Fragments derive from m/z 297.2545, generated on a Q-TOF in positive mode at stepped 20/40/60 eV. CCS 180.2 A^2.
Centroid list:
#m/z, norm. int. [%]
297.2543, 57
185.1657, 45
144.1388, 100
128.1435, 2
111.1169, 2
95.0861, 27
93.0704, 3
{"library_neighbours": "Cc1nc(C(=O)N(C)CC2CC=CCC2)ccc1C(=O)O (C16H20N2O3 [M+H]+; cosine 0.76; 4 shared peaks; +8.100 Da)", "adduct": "[M+H]+", "formula": "C17H32N2O2", "precursor_ion": "C17H33N2O2+", "rdbe": "3", "smiles": "CN(C(=O)NCC1CCCCCC1)C1CCC(CO)CC1"}
